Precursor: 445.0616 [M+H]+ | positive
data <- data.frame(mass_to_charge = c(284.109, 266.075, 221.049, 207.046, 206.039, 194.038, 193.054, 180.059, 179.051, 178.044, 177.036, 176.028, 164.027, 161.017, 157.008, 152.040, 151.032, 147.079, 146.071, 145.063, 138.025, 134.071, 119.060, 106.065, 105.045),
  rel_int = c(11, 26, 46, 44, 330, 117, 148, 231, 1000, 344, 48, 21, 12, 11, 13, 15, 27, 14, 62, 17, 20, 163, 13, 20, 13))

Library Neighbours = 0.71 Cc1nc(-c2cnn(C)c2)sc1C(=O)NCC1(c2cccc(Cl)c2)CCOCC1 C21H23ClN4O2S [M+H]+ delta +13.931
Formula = C17H15F3N4O3S2
Groups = amide, sulfone, benzene ring, thiophene, trifluoromethyl
Smiles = C(NC(=O)c1sc2nnc(C)c(C)c2c1N)c1ccc(S(=O)(=O)C(F)(F)F)cc1
Instrument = Orbitrap ID-X
Collision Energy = 60% (normalized)
